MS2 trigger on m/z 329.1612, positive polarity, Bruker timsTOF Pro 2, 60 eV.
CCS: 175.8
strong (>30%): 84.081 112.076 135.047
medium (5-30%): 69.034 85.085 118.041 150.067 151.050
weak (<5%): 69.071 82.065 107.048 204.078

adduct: [M+H]+
formula: C17H20N4O3
smiles: COc1ccc(-c2noc(C3CCCN(C(=O)C4CC4)C3)n2)cn1
